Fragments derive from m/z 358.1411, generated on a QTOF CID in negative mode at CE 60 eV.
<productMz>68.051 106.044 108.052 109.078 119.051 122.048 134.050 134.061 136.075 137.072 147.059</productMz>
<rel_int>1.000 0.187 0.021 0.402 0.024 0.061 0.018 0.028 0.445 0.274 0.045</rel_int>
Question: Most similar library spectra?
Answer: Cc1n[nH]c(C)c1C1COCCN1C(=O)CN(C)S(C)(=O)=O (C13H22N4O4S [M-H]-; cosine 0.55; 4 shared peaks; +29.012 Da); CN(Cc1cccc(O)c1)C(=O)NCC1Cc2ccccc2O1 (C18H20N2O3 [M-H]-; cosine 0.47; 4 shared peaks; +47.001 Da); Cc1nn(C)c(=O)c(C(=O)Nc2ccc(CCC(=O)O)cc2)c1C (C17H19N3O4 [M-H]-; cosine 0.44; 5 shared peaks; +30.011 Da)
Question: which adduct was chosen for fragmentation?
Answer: [M-H]-
Question: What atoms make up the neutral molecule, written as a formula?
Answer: C18H21N3O5
Question: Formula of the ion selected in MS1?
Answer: C18H20N3O5-
Question: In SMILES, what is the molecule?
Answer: Cc1nn(C)c(=O)c(C(=O)NCCc2ccc(OCC(=O)O)cc2)c1C
